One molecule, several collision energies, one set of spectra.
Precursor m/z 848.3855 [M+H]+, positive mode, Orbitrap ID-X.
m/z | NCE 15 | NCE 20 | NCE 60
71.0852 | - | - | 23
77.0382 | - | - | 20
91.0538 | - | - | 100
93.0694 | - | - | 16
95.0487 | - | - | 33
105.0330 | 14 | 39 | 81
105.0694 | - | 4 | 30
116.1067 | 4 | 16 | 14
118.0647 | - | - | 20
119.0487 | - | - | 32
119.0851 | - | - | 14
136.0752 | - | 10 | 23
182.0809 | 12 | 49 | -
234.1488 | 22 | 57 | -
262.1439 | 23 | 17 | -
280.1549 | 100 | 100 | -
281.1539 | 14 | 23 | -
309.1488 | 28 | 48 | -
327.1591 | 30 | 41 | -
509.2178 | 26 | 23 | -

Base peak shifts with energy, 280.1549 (C15H22NO4+) first, then 91.0538 (C7H7+) at the top of the ramp.
Q: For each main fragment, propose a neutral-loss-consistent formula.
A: 509.2178 C29H33O8+; 280.1549 C15H22NO4+; 262.1439 C15H20NO3+; 234.1488 C14H20NO2+; 119.0487 C8H7O+; 116.1067 C6H14NO+; 105.0330 C7H5O+; 95.0487 C6H7O+
Q: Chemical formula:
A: C46H57NO14
Q: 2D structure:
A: CCCCCC(=O)NC(c1ccccc1)C(O)C(=O)OC1CC2(O)C(OC(=O)c3ccccc3)C3C4(OC(C)=O)COC4CC(O)C3(C)C(=O)C(OC(C)=O)C(=C1C)C2(C)C
Q: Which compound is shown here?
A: Taxol C
